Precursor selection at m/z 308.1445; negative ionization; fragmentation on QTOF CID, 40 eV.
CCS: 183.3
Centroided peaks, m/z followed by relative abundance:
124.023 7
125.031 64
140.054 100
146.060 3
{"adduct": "[M-H]-", "precursor_ion": "C15H22N3O2S-", "formula": "C15H23N3O2S", "smiles": "CC(NC(=O)C1CCCC(=O)N1)c1nc(C(C)(C)C)cs1"}
